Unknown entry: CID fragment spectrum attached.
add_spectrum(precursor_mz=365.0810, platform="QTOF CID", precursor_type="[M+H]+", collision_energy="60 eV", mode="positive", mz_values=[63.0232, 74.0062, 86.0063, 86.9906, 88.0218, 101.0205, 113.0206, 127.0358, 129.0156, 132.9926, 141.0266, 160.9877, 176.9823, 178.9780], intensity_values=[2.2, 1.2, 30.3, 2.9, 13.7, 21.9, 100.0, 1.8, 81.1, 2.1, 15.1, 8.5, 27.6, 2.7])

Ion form [M+H]+; neutral M computed as 365.0810 - 1.0073 = 364.0737.
Taking C14H18F2N2O3S2 from the 146 candidates at 10 ppm (+2.8 ppm error, RDBE 6).
With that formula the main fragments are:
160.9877 C6H3F2OS+, loss of C8H16N2O2S
88.0218 C3H6NS+, loss of C11H13F2NO3S
86.0063 C3H4NS+, loss of C11H15F2NO3S
Assigned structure CCC(C)NC(=O)C1CSCN1S(=O)(=O)c1ccc(F)cc1F; molecular formula C14H18F2N2O3S2.
